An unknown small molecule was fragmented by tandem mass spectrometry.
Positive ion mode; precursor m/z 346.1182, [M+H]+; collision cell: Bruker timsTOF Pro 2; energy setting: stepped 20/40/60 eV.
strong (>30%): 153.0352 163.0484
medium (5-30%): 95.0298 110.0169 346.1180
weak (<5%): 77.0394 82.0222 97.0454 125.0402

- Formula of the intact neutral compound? C15H15F4N3O2
- Connectivity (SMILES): COc1ccc(C(=O)N(C)Cc2nccn2CC(F)(F)F)c(F)c1
